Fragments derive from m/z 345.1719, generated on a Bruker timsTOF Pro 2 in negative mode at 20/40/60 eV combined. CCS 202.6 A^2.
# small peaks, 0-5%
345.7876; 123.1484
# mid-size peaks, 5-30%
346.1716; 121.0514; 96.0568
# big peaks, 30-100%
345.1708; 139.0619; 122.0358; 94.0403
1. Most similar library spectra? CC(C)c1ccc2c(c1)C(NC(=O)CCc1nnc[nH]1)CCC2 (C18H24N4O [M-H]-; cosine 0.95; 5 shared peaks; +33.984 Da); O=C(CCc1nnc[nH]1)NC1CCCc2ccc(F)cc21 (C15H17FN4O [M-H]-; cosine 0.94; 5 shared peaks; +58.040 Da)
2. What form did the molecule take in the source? [M-H]-
3. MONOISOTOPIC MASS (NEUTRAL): 346.1794
4. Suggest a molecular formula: C21H22N4O
5. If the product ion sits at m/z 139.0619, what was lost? C16H14
6. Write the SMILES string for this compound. O=C(CCc1nnc[nH]1)N1CCc2ccccc2C1Cc1ccccc1
